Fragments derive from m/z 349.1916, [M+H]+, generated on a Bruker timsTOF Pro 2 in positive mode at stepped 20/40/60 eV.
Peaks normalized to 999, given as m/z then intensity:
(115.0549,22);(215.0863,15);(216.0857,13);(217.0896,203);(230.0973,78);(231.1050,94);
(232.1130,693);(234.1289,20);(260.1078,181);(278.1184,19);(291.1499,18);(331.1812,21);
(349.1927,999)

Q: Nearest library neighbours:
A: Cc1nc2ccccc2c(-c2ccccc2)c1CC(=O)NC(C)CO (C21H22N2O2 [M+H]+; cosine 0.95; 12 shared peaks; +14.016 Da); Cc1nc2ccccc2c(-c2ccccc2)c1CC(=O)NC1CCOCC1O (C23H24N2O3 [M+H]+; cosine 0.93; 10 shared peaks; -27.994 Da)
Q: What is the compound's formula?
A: C22H24N2O2
Q: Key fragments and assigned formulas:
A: 260.1078 C18H14NO+, 232.1130 C17H14N+, 217.0896 C16H11N+
Q: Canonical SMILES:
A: Cc1nc2ccccc2c(-c2ccccc2)c1CC(=O)N(C)C(C)CO
